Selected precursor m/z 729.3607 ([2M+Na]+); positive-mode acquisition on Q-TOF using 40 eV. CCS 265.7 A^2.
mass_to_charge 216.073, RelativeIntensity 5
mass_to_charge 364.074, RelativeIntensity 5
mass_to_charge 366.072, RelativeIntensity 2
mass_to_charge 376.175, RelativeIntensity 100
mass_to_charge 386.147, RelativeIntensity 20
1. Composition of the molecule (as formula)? C19H23N5O2
2. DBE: 11
